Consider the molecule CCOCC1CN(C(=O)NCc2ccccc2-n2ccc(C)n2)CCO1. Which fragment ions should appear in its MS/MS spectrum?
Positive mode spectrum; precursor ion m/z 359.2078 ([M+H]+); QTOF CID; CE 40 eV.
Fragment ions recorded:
HIGH:
171.0923 [C11H11N2+]
MID:
144.0812	146.1180 [C7H16NO2+]	154.0658 [C11H8N+]
LOW:
100.0761 [C5H10NO+]	130.0655	156.0690 [C10H8N2+]	214.0975 [C12H12N3O+]
